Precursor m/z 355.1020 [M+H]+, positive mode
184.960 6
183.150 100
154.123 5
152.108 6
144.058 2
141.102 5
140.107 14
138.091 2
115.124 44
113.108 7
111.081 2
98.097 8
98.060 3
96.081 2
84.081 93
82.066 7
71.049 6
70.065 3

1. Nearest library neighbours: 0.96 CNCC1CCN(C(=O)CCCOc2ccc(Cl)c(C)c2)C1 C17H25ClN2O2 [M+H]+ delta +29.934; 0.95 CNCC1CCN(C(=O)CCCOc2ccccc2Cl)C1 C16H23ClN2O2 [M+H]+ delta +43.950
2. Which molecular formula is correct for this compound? C16H23BrN2O2
3. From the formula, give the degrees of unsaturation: 6
4. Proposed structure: CNCC1CCN(C(=O)CCCOc2ccccc2Br)C1
5. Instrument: Bruker timsTOF Pro 2
6. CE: 40 eV
7. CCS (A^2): 164.3
